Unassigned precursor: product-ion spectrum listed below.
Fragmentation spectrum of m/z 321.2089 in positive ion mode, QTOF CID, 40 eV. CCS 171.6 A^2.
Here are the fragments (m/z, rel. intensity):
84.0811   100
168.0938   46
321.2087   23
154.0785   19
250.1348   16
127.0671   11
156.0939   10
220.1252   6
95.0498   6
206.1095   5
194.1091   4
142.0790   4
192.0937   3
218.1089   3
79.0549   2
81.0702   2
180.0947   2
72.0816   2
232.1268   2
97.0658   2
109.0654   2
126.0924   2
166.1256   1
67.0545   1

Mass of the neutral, [M+H]+ basis: 321.2089 - 1.0073 = 320.2016 Da
Of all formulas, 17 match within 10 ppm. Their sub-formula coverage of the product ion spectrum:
C17H25FN4O +1.2 ppm, 99%
C14H26F2N4O2 -2.4 ppm, 91%
C16H30ClFN2O -4.5 ppm, 86%
C20H24N4 +4.8 ppm, 94%
C10H22F2N10 +6.0 ppm, 94%
The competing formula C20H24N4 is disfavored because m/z 127.0671, explained by C17H25FN4O as C6H8FN2+, is not a subformula ion of it.
The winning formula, C17H25FN4O, shows a +1.2 ppm deviation and RDBE 7.
Main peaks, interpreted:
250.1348 C13H17FN3O+, loss of pyrrolidine (C4H9N)
220.1252 C12H15FN3+, loss of C5H11NO
206.1095 C11H13FN3+, loss of C6H13NO
168.0938 C8H11FN3+, loss of C9H15NO
156.0939 C7H11FN3+, loss of C10H15NO
154.0785 C7H9FN3+, loss of C10H17NO
127.0671 C6H8FN2+, loss of C11H18N2O
95.0498 C6H7O+, loss of C11H19FN4
84.0811 C5H10N+, loss of C12H16FN3O
The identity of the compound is CCc1ncnc(N2CC3COCC3(CN3CCCC3)C2)c1F, formula C17H25FN4O.
